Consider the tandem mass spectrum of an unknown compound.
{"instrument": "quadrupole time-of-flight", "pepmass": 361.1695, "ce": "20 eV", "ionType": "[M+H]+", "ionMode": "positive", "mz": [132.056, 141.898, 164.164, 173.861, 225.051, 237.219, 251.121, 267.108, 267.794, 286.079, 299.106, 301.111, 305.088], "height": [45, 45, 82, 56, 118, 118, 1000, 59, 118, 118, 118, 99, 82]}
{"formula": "C18H24N4O2S", "smiles": "n1c(C2CC2)noc1C1CN(C(=O)C(C)(C)c2cccs2)CCN1C"}
